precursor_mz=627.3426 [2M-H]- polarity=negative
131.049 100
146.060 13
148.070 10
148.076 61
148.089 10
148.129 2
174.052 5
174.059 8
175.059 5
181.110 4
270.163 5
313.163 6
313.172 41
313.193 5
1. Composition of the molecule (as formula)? C17H22N4O2
2. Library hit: 1-(4-hydroxy-2,3-dihydro-1H-inden-1-yl)-3-[1-(2-methylpropyl)-1H-pyrazol-4-yl]urea
3. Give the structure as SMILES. CC(C)Cn1cc(NC(=O)NC2CCc3c(O)cccc32)cn1
4. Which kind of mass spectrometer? Bruker timsTOF Pro 2
5. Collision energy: 60 eV
6. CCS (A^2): 249.5
